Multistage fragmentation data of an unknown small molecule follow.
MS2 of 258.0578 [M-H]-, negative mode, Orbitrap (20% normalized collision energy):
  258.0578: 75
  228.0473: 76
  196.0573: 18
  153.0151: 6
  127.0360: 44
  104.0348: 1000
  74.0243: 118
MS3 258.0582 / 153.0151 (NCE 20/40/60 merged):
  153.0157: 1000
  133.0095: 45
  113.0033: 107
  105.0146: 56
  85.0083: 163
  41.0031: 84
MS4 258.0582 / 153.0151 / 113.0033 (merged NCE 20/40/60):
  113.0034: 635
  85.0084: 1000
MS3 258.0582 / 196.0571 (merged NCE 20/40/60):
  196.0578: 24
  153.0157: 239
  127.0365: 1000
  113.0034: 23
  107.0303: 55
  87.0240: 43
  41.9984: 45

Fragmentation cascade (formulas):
C11H10F2NO4-, minus CH2O3 gives C10H8F2NO-
1. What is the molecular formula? C11H11F2NO4
2. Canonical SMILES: O=C(Cc1ccc(F)c(F)c1)NC(CO)C(=O)O
